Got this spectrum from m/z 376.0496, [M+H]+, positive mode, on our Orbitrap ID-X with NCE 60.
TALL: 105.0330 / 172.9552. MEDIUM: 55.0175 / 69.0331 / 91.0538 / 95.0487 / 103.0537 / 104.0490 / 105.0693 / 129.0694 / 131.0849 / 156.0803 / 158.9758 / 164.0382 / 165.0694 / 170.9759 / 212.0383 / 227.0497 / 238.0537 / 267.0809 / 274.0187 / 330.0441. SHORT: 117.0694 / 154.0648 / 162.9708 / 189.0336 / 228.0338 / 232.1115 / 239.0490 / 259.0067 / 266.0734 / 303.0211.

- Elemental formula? C19H15Cl2NO3
- Which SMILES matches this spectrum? O=C(O)CCCc1nc(-c2ccc(Cl)c(Cl)c2)c(-c2ccccc2)o1
